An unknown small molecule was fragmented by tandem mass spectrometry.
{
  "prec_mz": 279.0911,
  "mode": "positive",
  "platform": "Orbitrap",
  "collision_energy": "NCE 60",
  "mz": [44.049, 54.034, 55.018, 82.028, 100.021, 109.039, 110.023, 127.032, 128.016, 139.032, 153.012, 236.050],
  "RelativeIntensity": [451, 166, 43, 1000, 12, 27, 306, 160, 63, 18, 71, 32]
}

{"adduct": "[M+H]+", "formula": "C12H14N4O2S", "smiles": "Cc1cc(C(=O)Nc2nc3c(s2)CN(C)CC3)on1"}
